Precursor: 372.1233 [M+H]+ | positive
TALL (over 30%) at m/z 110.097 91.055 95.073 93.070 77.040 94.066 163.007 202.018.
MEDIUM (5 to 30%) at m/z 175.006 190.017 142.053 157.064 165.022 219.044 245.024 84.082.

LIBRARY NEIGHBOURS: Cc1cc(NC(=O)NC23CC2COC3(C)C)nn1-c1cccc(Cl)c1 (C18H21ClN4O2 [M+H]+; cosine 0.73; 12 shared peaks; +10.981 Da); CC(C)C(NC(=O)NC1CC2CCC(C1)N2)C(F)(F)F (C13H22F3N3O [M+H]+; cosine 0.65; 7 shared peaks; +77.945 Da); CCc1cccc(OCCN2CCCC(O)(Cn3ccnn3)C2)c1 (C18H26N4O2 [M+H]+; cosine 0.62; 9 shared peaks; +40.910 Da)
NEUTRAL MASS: 371.1149
FORMULA: C18H18ClN5O2
FRAGMENTS: 110.097 C7H12N+; 95.073 C6H9N+; 93.070 C7H9+; 91.055 C7H7+; 77.040 C6H5+
SMILES: CC1(C)OCC2CC21NC(=O)Nc1ccn(-c2ccc(Cl)cc2C#N)n1
INSTRUMENT: Bruker timsTOF Pro 2
COLLISION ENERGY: 60 eV
